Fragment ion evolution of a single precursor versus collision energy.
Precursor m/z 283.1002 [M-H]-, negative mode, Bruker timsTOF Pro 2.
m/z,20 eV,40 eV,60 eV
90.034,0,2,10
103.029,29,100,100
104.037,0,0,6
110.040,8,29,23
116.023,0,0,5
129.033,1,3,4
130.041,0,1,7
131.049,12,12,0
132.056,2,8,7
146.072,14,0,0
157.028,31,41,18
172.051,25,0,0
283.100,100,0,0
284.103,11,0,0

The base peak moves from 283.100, C15H12FN4O-, at the lowest energy to 103.029, C6H3N2-, at the highest.
{"formula": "C15H13FN4O", "smiles": "CN(CC(=O)Nc1cccc(F)c1)c1ccc(C#N)nc1", "name": "2-[(6-cyanopyridin-3-yl)(methyl)amino]-N-(3-fluorophenyl)acetamide"}
